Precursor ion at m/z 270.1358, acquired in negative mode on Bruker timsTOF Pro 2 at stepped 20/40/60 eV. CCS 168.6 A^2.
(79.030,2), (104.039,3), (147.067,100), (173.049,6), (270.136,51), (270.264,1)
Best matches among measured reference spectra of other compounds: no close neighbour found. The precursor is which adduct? [M-H]-. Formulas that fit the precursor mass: C14H17N5O (-0.9 ppm), C12H22N3O2P (-7.0 ppm), C13H22ClN3O (-7.6 ppm), C8H19F2N5O3 (-9.3 ppm); 14 CHNOPSFCl formulas within 10 ppm. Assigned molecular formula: C14H17N5O. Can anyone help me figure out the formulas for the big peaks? 173.049 C8H5N4O-; 147.067 C7H7N4-. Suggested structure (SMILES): Cc1nc2ccc(NC(=O)N3CCC34CCC4)cn2n1.
